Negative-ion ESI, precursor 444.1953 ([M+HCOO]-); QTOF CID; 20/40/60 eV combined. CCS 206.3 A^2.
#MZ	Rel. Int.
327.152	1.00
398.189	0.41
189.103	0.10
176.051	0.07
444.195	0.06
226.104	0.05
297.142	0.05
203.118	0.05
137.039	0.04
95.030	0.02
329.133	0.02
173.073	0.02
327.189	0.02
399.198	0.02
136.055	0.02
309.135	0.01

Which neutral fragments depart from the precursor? CH2O2 (formic acid from the adduct) to 398.189. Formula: C22H26FN3O3. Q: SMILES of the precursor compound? NC(=O)CCN(Cc1ccccc1)C(=O)CN1CCOC(c2ccc(F)cc2)C1.
